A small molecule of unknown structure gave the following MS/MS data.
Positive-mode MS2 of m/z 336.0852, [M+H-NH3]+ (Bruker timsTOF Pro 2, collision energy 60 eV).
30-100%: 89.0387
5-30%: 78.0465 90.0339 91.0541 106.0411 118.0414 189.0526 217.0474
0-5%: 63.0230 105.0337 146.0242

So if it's [M+H-NH3]+, the molecule itself is 336.0852 + 16.0193 = 352.1045 Da.
Formula: C17H15F3N2O3, +2.8 ppm, RDBE 10 (one of 107 candidates at 10 ppm).
Identify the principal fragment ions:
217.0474 C10H8F3O2+, loss of C7H5NO
189.0526 C9H8F3O+, loss of C8H5NO2
106.0411 C7H6O+, loss of C10H7F3NO2
91.0541 C7H7+, loss of C10H6F3NO3; benzyl/tropylium
90.0339 C6H4N+, loss of C11H9F3O3
89.0387 C7H5+, loss of C10H8F3NO3
78.0465 C6H6+, loss of C11H7F3NO3
Structure: c1cc(C(=O)Nc2ccccc2C(N)=O)ccc1COCC(F)(F)F (C17H15F3N2O3).
